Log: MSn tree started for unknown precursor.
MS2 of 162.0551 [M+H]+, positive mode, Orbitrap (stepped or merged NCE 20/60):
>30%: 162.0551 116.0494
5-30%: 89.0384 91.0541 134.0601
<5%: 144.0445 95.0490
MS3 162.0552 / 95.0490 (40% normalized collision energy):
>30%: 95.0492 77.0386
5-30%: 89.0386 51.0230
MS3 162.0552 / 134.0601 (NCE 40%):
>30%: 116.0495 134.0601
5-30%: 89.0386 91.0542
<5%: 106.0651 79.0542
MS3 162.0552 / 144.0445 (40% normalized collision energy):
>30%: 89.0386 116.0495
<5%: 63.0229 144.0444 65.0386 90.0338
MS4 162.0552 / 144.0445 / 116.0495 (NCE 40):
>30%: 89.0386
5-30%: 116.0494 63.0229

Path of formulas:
C9H8NO2+, minus CO gives C8H8NO+
C9H8NO2+, minus H2O gives C9H6NO+, minus CO gives C8H6N+
1. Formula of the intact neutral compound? C9H7NO2
2. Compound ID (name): 1,5-isoquinolinediol
3. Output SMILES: c1cc2c(O)cccc2c(=O)[nH]1
